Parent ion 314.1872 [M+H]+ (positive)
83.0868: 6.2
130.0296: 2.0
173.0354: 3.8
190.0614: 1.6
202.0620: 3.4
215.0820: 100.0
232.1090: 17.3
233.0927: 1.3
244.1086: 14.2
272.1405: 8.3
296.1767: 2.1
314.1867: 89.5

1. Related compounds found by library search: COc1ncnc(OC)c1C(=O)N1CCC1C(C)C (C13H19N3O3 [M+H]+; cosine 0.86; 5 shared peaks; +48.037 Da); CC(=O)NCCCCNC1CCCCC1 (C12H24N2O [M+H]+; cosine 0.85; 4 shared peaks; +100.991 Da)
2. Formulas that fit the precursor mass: C12H29Cl2N5 (-0.2 ppm), C18H23N3O2 (+2.9 ppm), C11H20FN9O (+7.8 ppm), C13H21F2N7 (-8.7 ppm), C23H23N (-10.0 ppm); 26 CHNOPSFCl formulas within 10 ppm
3. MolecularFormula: C18H23N3O2
4. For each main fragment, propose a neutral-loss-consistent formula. 272.1405 C15H18N3O2+, 244.1086 C13H14N3O2+, 232.1090 C12H14N3O2+, 215.0820 C12H11N2O2+, 83.0868 C6H11+
5. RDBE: 9
6. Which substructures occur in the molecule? amide, benzene ring, pyrrolidine
7. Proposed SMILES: CC(C)n1nc(C(=O)N2CCCC2(C)C)c2ccccc2c1=O
8. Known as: 4-(2,2-dimethylpyrrolidine-1-carbonyl)-2-(propan-2-yl)-1,2-dihydrophthalazin-1-one
9. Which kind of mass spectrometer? Bruker timsTOF Pro 2
10. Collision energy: 20 eV
11. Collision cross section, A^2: 176.1
